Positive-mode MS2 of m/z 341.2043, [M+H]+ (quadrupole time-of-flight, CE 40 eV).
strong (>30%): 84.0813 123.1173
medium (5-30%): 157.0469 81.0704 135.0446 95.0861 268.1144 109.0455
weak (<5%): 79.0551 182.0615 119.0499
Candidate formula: C18H26F2N2O2. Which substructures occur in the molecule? amide; secondary amine; benzene ring; piperidine. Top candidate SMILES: C1C(NC(=O)Cc2ccccc2OC(F)F)CC(C)(C)NC1(C)C.
